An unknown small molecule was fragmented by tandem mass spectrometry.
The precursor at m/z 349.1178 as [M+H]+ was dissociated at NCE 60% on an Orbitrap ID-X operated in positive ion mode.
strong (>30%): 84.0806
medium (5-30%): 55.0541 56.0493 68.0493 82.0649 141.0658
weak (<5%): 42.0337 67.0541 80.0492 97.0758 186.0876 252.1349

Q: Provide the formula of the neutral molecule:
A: C12H20N4O6S
Q: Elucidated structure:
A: O=C(NC1CCNCC1)C1CCC2CN1C(=O)N2OS(=O)(=O)O
Q: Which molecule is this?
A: Relebactam
